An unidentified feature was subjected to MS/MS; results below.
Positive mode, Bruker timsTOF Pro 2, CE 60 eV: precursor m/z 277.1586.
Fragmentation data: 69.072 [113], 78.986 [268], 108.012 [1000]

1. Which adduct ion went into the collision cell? [M+H]+
2. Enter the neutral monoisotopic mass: 276.1508
3. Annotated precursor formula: C12H25N2O3S+
4. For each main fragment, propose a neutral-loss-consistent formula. 108.012 C2H6NO2S+, 78.986 CH3O2S+, 69.072 C5H9+
5. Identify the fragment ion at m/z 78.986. CH3O2S+
6. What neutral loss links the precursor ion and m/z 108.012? C10H19NO
7. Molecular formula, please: C12H24N2O3S
8. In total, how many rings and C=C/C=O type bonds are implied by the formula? 2
9. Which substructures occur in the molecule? amide, sulfonamide, long alkyl chain
10. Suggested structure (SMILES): CS(=O)(=O)NCCC(=O)NC1CCCCCCC1
